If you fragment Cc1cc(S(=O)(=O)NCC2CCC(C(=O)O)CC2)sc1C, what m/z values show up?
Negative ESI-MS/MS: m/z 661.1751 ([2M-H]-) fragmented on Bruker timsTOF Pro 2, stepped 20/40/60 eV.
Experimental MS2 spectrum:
>30%: 190.0006 [C6H8NO2S2-], 330.0841 [C14H20NO4S2-]
<5%: 156.1031 [C8H14NO2-]
CCS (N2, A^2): 245.5
